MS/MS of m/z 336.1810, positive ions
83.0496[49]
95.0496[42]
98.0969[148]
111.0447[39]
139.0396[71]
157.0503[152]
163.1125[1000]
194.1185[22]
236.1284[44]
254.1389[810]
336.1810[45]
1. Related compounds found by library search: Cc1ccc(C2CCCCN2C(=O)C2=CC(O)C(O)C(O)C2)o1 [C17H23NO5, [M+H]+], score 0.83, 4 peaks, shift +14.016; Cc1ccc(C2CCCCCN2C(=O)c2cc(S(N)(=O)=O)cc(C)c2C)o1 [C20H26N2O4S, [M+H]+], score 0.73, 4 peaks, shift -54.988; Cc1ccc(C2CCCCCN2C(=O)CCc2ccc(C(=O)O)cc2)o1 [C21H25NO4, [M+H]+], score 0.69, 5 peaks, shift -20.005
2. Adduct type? [M+H]+
3. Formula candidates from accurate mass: C18H25NO5 (+1.3 ppm), C13H26ClF4N3 (-4.2 ppm), C14H21N7O3 (+9.4 ppm); 28 CHNOPSFCl formulas within 10 ppm
4. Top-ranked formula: C18H25NO5
5. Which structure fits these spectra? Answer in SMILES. Cc1ccc(C2CC(C)CCN2C(=O)C2=CC(O)C(O)C(O)C2)o1
6. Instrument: Bruker timsTOF Pro 2
7. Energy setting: 20 eV
8. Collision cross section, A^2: 180.1
